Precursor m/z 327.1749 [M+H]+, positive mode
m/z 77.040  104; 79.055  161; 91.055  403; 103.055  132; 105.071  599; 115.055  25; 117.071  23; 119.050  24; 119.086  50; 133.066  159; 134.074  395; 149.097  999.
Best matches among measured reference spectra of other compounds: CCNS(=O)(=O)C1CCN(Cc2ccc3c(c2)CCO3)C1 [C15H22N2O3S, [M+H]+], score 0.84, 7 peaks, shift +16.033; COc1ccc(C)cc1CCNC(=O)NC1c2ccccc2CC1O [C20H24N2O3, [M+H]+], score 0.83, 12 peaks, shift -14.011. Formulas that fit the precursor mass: C13H27FN2O4S (+0.2 ppm), C16H26N2O3S (+3.7 ppm), C13H30N2O3S2 (-6.6 ppm); 37 CHNOPSFCl formulas within 10 ppm. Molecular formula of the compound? C16H26N2O3S. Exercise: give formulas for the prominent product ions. 149.097 C10H13O+, 105.071 C8H9+, 91.055 C7H7+. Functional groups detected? methoxy, tertiary amine, sulfonamide, benzene ring, pyrrolidine. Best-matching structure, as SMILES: CCNS(=O)(=O)C1CCN(Cc2cc(C)c(OC)c(C)c2)C1. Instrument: Bruker timsTOF Pro 2. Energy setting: 60 eV.
